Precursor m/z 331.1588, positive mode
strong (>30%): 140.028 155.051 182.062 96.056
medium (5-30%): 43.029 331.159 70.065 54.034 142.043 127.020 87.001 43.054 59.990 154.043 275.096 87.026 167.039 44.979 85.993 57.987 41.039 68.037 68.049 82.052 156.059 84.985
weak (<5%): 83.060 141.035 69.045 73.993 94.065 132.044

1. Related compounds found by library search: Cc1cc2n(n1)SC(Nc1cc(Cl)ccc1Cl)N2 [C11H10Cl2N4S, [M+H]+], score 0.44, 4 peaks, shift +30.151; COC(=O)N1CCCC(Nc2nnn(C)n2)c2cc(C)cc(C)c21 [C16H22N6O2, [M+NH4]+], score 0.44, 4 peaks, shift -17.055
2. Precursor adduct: [M+H]+
3. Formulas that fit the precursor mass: C17H22N4OS (+0.3 ppm), C9H24ClFN8S (-0.6 ppm), C14H20F2N4O3 (+3.6 ppm), C10H19FN10S (+4.9 ppm); 25 CHNOPSFCl formulas within 5 ppm
4. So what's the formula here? C17H22N4OS
5. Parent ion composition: C17H23N4OS+
6. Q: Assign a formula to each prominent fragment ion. 275.096 C13H15N4OS+; 182.062 C7H10N4S+; 43.054 C3H7+
7. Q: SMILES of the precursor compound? CC(C)c1nnc2sc(COc3ccc(C(C)(C)C)cc3)nn12
8. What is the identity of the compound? 4-tert-butylphenyl (3-isopropyl[1,2,4]triazolo[3,4-b][1,3,4]thiadiazol-6-yl)methyl ether
9. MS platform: Orbitrap ID-X, MSn scans merged into one pseudo-MS2
10. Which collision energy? merged NCE 20/30/40/45/60
